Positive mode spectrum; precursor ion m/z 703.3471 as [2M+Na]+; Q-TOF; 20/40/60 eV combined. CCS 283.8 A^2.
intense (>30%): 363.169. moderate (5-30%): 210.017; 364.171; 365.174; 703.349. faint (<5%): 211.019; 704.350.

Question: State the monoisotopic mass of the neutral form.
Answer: 340.1787
Question: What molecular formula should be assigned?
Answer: C20H24N2O3
Question: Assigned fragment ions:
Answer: 363.169 C20H24N2NaO3+; 210.017 C10H5NNaO3+
Question: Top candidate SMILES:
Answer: O=C(c1ccc(-c2ccco2)[nH]c1=O)N1CCC2(CCCCC2)CC1
